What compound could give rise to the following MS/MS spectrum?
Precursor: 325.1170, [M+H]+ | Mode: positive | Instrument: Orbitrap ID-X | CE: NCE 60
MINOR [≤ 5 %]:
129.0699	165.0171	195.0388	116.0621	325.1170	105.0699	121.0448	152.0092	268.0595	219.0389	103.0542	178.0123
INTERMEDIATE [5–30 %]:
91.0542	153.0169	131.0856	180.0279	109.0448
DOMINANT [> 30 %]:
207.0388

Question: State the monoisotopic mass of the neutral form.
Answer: 324.1096
Question: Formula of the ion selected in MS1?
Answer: C19H18FN2S+
Question: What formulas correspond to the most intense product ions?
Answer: 207.0388 C10H8FN2S+, 195.0388 C9H8FN2S+, 180.0279 C9H7FNS+, 131.0856 C10H11+, 129.0699 C10H9+, 116.0621 C9H8+, 109.0448 C7H6F+, 91.0542 C7H7+
Question: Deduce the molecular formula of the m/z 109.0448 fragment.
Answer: C7H6F+
Question: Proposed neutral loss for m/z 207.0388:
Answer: C9H10
Question: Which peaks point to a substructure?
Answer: 109.0448 = fluorobenzyl; 91.0542 = benzyl/tropylium
Question: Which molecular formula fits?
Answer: C19H17FN2S
Question: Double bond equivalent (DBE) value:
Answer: 12
Question: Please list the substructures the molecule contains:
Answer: aniline nitrogen, benzene ring, pyrrolidine, thiazole, aryl fluoride
Question: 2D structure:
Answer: Fc1ccc(-c2csc(N3CCC(c4ccccc4)C3)n2)cc1
